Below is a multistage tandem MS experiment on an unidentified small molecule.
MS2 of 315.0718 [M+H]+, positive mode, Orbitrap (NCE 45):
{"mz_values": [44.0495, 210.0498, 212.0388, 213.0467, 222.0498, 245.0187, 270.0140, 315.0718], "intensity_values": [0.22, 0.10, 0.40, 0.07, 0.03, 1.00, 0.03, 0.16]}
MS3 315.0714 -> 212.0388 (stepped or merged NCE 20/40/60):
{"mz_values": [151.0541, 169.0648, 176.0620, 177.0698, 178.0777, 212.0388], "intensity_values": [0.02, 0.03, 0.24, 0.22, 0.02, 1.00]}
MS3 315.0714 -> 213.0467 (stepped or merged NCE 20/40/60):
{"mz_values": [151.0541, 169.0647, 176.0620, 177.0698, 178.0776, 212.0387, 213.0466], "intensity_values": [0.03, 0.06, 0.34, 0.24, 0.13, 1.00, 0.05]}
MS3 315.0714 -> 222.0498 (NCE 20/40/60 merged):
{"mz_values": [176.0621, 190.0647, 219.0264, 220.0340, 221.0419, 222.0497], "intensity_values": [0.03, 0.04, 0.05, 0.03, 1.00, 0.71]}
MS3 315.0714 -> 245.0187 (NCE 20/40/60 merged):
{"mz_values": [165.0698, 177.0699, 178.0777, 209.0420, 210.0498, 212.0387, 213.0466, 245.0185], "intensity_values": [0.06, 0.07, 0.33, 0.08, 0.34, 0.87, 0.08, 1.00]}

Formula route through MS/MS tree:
C17H16ClN2S+ -(C3H7N2S)-> C14H9Cl+
C17H16ClN2S+ -(C3H6N2S)-> C14H10Cl+
C17H16ClN2S+ -(C2H6ClN2)-> C15H10S+
C17H16ClN2S+ -(C3H6N2)-> C14H10ClS+
{"formula": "C17H15ClN2S", "smiles": "Clc1ccc2c(c1)C(C1=NCCN1)c1ccccc1CS2"}
